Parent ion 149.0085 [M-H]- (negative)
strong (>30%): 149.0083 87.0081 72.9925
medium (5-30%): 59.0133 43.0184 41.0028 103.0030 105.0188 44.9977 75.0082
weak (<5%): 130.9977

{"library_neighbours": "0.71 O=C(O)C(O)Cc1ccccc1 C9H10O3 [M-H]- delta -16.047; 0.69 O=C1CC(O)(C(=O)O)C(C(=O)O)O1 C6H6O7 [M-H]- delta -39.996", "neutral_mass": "150.0164", "candidate_formulas": "C4H6O6 (-4.4 ppm), C5H7FO2S (+4.7 ppm)", "formula": "C4H6O6", "precursor_ion": "C4H5O6-", "smiles": "O=C(O)C(O)C(O)C(=O)O", "name": "Tartaric acid", "instrument": "Orbitrap ID-X, MSn scans merged into one pseudo-MS2", "collision_energy": "stepped or merged NCE 20/30/40/60"}
